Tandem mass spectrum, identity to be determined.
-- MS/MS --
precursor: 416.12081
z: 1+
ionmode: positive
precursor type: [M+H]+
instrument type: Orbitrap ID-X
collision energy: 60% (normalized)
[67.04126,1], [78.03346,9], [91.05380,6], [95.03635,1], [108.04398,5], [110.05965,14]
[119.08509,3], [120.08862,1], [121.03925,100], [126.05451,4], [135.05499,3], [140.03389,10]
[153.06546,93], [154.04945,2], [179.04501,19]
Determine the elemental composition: C21H16F3N3O3
Structure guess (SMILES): COc1ccncc1C(=O)NC(=O)Nc1ccc(-c2ccccc2)c(C(F)(F)F)c1
Which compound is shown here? S1P1 Agonist III
